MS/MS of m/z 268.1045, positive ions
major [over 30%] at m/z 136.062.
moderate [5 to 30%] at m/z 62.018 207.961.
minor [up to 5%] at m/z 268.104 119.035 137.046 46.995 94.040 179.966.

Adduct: [M+H]+
Neutral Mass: 267.0968
Formula: C10H13N5O4
Diagnostic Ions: 136.062 = protonated adenine
Np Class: Carbohydrates / Nucleosides / Purine nucleos(t)ides
Smiles: Nc1ncnc2c1ncn2C1OC(CO)C(O)C1O
Reported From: Crocus sativus, Ophiocordyceps sinensis, Panax ginseng, Isatis tinctoria, among others
Instrument: Orbitrap ID-X
Collision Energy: NCE 20/30/60 merged
